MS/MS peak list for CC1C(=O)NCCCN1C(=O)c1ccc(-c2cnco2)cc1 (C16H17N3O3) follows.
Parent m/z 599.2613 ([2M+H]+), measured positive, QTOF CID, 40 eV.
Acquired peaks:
strong (>30%): 172.039
medium (5-30%): 229.098 272.139
